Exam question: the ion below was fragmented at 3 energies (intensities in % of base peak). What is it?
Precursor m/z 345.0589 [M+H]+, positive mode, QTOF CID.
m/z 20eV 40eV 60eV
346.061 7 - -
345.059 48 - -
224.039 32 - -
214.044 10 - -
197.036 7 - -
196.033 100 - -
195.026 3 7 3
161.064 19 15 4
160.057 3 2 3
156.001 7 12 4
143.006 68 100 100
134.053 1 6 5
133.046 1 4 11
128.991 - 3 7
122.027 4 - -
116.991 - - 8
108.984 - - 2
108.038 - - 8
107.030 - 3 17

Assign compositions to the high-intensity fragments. 224.039 C10H8ClFN3+; 143.006 C7H5ClF+; 107.030 C7H4F+. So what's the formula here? C13H14ClFN4O2S. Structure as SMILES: C1CC1S(=O)(=O)NCc1cn(Cc2ccc(Cl)c(F)c2)nn1.
